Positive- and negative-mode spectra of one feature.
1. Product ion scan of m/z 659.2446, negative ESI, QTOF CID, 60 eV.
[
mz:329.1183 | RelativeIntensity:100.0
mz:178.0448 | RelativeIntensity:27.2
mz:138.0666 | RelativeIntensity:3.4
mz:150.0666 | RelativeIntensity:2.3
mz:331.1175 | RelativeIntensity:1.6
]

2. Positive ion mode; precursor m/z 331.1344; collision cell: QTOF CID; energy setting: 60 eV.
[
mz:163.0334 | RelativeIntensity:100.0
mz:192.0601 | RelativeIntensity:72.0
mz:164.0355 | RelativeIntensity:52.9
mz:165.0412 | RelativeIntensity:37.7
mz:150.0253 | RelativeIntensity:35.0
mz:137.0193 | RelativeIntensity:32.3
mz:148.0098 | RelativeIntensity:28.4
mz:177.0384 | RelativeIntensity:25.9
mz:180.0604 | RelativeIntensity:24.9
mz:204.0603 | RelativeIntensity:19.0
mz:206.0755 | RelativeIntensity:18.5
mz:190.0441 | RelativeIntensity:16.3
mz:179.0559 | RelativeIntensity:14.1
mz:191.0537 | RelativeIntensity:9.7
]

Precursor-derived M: 330.1259 from 659.2446 as [2M-H]-; 330.1271 from 331.1344 as [M+H]+.
Q: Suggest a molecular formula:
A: C15H18N6OS
Q: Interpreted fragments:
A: from the [M+H]+ precursor, 192.0601 C9H10N3S+; 180.0604 C8H10N3S+; 163.0334 C8H7N2S+; 150.0253 C7H6N2S+; 148.0098 C7H4N2S+
Q: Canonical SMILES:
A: CCc1cc2c(N3CCC(c4nc(=O)[nH][nH]4)CC3)ncnc2s1
Q: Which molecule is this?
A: 5-(1-{6-ethylthieno[2,3-d]pyrimidin-4-yl}piperidin-4-yl)-2,3-dihydro-1H-1,2,4-triazol-3-one
